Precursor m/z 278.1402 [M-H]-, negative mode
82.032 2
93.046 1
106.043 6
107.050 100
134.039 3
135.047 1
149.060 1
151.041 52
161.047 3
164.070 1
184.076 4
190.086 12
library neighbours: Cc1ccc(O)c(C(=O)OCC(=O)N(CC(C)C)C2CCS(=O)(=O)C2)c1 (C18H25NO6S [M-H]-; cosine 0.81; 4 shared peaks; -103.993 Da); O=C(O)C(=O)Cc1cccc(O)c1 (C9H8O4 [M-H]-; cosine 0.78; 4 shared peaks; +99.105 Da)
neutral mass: 279.1471
formula: C15H21NO4
fragments: 190.086 C11H12NO2-; 184.076 C12H10NO-; 134.039 C8H6O2-; 107.050 C7H7O-; 106.043 C7H6O-
rdbe: 6
smiles: COCC1CN(C(=O)c2cccc(C)c2O)CC(C)O1
instrument: Bruker timsTOF Pro 2
collision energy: 40 eV
ccs: 164.2
